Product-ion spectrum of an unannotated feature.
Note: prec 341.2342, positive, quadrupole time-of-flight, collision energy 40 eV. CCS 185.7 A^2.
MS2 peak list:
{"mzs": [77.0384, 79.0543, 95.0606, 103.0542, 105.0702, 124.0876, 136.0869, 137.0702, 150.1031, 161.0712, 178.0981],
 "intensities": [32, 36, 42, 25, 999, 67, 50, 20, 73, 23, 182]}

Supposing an [M+H]+ ion, M works out to 341.2342 - 1.0073 = 340.2269 Da.
10 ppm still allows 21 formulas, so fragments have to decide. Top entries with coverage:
C17H29FN4O2 -1.6 ppm, 98%
C20H28N4O +1.8 ppm, 100%
C13H25FN10 +6.3 ppm, 87%
C17H32N4OS -8.1 ppm, 98%
Coverage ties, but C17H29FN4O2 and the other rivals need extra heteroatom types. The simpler C20H28N4O is right (+1.8 ppm; RDBE 9).
Explained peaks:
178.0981 C9H12N3O+, loss of C11H17N
150.1031 C8H12N3+, loss of C12H17NO
136.0869 C7H10N3+, loss of C13H19NO
124.0876 C6H10N3+, loss of C14H19NO
105.0702 C8H9+, loss of C12H20N4O
95.0606 C5H7N2+, loss of C15H22N2O
79.0543 C6H7+, loss of C14H22N4O
77.0384 C6H5+, loss of C14H24N4O; phenyl
Structure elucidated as CCC(Cc1ccc(C)cc1)NC1CCC(=O)NC1c1cnn(C)c1; its formula is C20H28N4O.
